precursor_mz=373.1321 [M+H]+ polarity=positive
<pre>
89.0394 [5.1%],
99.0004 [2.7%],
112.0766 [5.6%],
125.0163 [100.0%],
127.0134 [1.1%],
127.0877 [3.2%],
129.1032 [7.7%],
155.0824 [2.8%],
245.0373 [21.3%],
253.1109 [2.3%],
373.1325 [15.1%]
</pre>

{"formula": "C20H21ClN2O3", "fragments": "245.0373 C14H10ClO2+; 129.1032 C6H13N2O+; 125.0163 C7H6Cl+; 112.0766 C6H10NO+; 89.0394 C7H5+", "diagnostic_ions": "125.0163 = chlorobenzyl", "smiles": "C1CN(C(=O)c2ccccc2OCc2ccccc2Cl)CCC1C(N)=O", "instrument": "Bruker timsTOF Pro 2", "collision_energy": "20/40/60 eV combined", "ccs": "183.3"}
